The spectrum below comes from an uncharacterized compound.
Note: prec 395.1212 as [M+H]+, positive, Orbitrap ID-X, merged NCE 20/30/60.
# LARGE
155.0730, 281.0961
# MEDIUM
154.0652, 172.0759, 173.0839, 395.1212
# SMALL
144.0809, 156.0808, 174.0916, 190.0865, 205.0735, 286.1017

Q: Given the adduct [M+H]+, what is the neutral mass? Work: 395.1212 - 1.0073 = 394.1139 Da.
Of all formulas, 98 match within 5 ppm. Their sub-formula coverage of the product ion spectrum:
C19H17F3N2O4 -0.3 ppm, 100%
C9H15F5N8O4 +0.7 ppm, 100%
C17H22N4O3S2 +1.5 ppm, 100%
The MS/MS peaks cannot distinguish C17H22N4O3S2 from C19H17F3N2O4. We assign C17H22N4O3S2 (+1.5 ppm error, RDBE 9).
Interpretation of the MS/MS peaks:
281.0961 C13H17N2O3S+, loss of C4H6N2S
173.0839 C11H11NO+, loss of C6H12N3O2S2
172.0759 C11H10NO+, loss of C6H13N3O2S2
154.0652 C11H8N+, loss of C6H15N3O3S2
Annotation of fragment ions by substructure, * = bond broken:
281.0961 *C(=O)c1cc(S(=O)(=O)N(C)C)ccc1N1CCCC1
173.0839 *C(=O)c1cc(*)ccc1N1CCCC1
172.0759 *C(=O)c1cc(*)ccc1N1CCCC1
Hence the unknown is Cc1cnc(NC(=O)c2cc(S(=O)(=O)N(C)C)ccc2N2CCCC2)s1, corresponding to C17H22N4O3S2.
